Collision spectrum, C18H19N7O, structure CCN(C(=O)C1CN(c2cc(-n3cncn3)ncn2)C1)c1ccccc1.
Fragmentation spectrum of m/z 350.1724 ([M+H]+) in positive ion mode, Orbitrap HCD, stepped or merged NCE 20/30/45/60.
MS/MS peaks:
55.018 [178] [C3H3O+]
94.065 [60] [C6H8N+]
106.065 [140] [C7H8N+]
120.044 [123] [C7H6NO+]
122.096 [97] [C8H12N+]
127.035 [298]
132.080 [97] [C9H10N+]
134.096 [186] [C9H12N+]
148.061 [168] [C6H6N5+]
148.075 [84] [C9H10NO+]
160.075 [97] [C10H10NO+]
160.112 [131] [C11H14N+]
163.073 [108] [C6H7N6+]
175.073 [197] [C7H7N6+]
176.107 [456] [C11H14NO+]
188.107 [465] [C12H14NO+]
224.063 [107]
350.172 [999] [C18H20N7O+]
